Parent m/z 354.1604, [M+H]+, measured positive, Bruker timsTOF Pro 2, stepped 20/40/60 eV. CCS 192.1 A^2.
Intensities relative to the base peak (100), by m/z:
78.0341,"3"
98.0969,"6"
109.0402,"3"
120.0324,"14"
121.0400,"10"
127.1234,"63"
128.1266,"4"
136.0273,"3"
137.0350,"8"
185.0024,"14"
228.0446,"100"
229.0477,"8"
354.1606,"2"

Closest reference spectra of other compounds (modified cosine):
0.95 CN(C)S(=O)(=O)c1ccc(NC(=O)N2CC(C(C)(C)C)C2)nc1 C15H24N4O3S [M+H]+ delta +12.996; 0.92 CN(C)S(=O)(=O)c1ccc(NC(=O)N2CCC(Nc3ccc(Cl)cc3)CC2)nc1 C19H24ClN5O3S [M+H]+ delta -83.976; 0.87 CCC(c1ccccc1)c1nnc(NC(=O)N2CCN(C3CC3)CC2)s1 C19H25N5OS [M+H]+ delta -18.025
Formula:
C15H23N5O3S
Formula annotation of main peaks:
228.0446 C8H10N3O3S+; 185.0024 C6H5N2O3S+; 127.1234 C7H15N2+
From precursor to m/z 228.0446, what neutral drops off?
C7H14N2
Record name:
4-cyclopropyl-N-[5-(dimethylsulfamoyl)pyridin-2-yl]piperazine-1-carboxamide
Resolved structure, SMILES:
CN(C)S(=O)(=O)c1ccc(NC(=O)N2CCN(C3CC3)CC2)nc1
